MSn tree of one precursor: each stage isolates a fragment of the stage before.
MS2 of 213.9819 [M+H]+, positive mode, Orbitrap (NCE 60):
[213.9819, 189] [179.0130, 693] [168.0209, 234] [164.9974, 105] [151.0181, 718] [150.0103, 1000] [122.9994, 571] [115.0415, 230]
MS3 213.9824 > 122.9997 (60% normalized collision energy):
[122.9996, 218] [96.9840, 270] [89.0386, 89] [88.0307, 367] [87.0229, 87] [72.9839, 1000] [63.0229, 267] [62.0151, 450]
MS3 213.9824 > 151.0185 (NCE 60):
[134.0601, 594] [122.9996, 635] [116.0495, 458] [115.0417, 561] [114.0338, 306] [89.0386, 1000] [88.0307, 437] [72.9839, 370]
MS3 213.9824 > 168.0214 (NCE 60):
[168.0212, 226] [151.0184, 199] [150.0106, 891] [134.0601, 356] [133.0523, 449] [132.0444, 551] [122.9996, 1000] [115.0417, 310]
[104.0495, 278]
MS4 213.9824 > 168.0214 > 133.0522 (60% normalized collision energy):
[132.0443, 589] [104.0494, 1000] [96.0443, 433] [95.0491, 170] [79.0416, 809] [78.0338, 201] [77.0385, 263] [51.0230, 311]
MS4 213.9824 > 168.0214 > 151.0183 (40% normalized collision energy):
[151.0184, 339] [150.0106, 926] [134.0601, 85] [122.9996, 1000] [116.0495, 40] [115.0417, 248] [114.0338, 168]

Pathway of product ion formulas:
C9H6Cl2NO+ -(CClO)-> C8H6ClN+
formula	C9H5Cl2NO
class	Quinolines and derivatives / Haloquinolines
smiles	Oc1c(Cl)cc(Cl)c2cccnc12
name	chloroxine
